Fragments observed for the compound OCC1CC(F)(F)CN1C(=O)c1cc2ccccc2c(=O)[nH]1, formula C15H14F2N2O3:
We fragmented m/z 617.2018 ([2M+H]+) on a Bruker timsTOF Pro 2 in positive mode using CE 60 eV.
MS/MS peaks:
MAJOR (above 30% of base peak) at m/z 172.0396 144.0450 120.0622.
MINOR (below 5%) at m/z 89.0386.
